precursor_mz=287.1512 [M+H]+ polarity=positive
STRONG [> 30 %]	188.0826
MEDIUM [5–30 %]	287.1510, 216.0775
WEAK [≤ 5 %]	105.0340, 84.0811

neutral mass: 286.1430
formula: C15H18N4O2
fragments: 216.0775 C11H10N3O2+, 188.0826 C10H10N3O+
smiles: c1ccc(-c2nc(N(C)CC(=O)N3CCCC3)no2)cc1
instrument: Bruker timsTOF Pro 2
collision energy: 20 eV
ccs: 166.8
